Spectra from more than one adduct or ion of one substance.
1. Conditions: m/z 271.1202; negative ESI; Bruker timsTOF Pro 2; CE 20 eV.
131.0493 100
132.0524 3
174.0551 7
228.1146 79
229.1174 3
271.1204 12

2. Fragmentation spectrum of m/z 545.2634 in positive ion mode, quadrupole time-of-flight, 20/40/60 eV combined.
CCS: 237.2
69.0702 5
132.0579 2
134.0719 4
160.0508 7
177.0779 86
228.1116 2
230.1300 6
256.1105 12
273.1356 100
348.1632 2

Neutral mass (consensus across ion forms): 272.1275 from 271.1202 as [M-H]-, 272.1281 from 545.2634 as [2M+H]+
FORMULA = C14H16N4O2
FRAGMENTS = from the [M-H]- precursor, 228.1146 C13H14N3O-
SMILES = CC(c1nc(-c2ccc(NC(N)=O)cc2)no1)C1CC1
